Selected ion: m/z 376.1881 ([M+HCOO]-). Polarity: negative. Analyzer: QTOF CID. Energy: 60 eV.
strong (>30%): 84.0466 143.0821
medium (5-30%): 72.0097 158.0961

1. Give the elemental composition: C18H25N3O3
2. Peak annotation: 158.0961 C11H12N-, 143.0821 C6H11N2O2-, 84.0466 C4H6NO-, 72.0097 C2H2NO2-
3. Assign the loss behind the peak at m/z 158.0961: C8H14N2O5
4. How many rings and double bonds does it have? 8
5. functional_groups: amide; urea; benzene ring
6. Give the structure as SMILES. NC(=O)C1CCC(CNC(=O)NC2CCCC2c2ccccc2)O1
